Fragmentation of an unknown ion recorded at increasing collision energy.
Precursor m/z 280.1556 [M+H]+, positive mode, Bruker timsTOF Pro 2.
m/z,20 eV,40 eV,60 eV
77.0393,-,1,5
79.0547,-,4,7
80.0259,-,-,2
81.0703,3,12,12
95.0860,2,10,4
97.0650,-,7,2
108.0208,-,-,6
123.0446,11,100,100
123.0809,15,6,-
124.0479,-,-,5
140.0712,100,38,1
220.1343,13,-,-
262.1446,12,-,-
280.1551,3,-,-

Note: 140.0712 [C7H10NO2+] is the top peak at low CE, replaced by 123.0446 [C7H7O2+] once the energy is high.
Fragments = 262.1446 C15H20NO3+; 220.1343 C13H18NO2+; 140.0712 C7H10NO2+; 123.0809 C8H11O+; 123.0446 C7H7O2+; 81.0703 C6H9+
Formula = C15H21NO4
Smiles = CCc1ccc(C(=O)NC2(CC(=O)O)CCCCC2)o1
